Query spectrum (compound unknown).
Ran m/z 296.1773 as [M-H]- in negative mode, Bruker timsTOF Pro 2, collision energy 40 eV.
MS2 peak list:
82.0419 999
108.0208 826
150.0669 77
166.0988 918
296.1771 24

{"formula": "C18H23N3O", "groups": "amide, benzene ring, pyrazole", "smiles": "CCC(C)C(=O)Nc1ccnn1C1CCCc2ccccc21", "name": "2-methyl-N-[1-(1,2,3,4-tetrahydronaphthalen-1-yl)-1H-pyrazol-5-yl]butanamide"}
